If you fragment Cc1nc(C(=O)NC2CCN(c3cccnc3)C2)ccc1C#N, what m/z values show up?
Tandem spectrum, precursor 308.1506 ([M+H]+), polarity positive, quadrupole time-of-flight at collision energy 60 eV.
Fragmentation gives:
s (above 30% of base peak):
78.034 / 107.060 / 117.045 / 130.065 / 131.061 / 132.068 / 147.092 / 190.098
CCS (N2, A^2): 182.9
